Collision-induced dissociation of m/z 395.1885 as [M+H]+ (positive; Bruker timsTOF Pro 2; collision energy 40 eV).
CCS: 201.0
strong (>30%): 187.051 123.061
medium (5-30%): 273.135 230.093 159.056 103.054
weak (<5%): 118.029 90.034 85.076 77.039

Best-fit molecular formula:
C22H23FN4O2
Q: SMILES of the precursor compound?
Cc1nnc(-c2cccc(C(=O)N3CCN(C(C)c4cccc(F)c4)CC3)c2)o1
